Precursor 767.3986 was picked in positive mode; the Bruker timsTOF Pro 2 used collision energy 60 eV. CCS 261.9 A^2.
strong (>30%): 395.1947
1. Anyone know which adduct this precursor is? [2M+Na]+
2. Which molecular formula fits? C21H28N2O4
3. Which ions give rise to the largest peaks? 395.1947 C21H28N2NaO4+
